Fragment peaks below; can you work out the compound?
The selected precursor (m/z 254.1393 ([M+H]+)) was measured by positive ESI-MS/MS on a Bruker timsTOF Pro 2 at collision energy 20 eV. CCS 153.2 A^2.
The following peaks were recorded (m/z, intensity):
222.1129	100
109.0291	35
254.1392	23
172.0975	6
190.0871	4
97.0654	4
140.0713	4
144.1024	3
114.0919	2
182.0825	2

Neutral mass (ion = [M+H]+): 254.1393 - 1.0073 = 253.1320 Da.
Candidates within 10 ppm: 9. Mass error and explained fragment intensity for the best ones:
C13H19NO4 +2.4 ppm, 97%
C11H21F2NOS +3.3 ppm, 71%
C8H20ClN5O2 +5.8 ppm, 69%
C7H20N5O3P +6.5 ppm, 72%
Fragment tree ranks C13H19NO4 first (+2.4 ppm, RDBE 5).
Observed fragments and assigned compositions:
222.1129 C12H16NO3+, loss of methanol (CH4O)
190.0871 C11H12NO2+, loss of C2H8O2
172.0975 C8H14NO3+, loss of C5H6O
144.1024 C7H14NO2+, loss of C6H6O2
140.0713 C7H10NO2+, loss of C6H10O2
109.0291 C6H5O2+, loss of C7H15NO2
97.0654 C6H9O+, loss of C7H11NO3
Structural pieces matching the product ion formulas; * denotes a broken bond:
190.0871 *CC1CC(*)CN1C(=O)c1occc1C
172.0975 *C(=O)N1CC(OC)CC1COC
144.1024 *N1CC(OC)CC1COC
109.0291 *C(=O)c1occc1C
The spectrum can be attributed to (2S,4R)-4-methoxy-2-(methoxymethyl)-1-(3-methylfuran-2-carbonyl)pyrrolidine, C13H19NO4, c1cc(C)c(C(=O)N2CC(OC)CC2COC)o1.
